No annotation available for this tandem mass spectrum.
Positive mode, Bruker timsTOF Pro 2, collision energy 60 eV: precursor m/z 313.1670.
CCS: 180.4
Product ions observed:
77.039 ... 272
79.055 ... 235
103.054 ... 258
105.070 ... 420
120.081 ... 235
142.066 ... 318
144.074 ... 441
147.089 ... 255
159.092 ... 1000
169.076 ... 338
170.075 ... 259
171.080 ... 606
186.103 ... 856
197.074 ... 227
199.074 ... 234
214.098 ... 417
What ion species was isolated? [M+H]+
Neutral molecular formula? C17H20N4O2
SMILES: CCC(O)Cn1cnc2c(cnn2-c2cc(C)cc(C)c2)c1=O
